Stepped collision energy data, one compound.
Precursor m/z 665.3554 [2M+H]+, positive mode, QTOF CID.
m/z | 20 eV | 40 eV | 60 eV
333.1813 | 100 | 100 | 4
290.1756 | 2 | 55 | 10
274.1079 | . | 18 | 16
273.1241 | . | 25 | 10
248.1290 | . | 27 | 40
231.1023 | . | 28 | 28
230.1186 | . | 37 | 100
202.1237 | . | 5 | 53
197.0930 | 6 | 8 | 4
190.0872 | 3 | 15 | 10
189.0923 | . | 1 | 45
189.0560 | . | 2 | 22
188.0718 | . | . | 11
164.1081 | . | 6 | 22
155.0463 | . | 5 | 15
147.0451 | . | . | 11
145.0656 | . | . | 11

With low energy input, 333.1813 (C18H25N2O4+) is the prominent product ion; with high energy input, 230.1186 (C14H16NO2+) is.
Assign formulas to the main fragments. 333.1813 C18H25N2O4+, 290.1756 C17H24NO3+, 274.1079 C15H16NO4+, 273.1241 C15H17N2O3+, 248.1290 C14H18NO3+, 231.1023 C14H15O3+, 230.1186 C14H16NO2+, 202.1237 C13H16NO+. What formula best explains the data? C18H24N2O4. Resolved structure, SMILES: CCCOc1ccc(C2NC(=O)NC(C)=C2C(=O)OC(C)C)cc1.
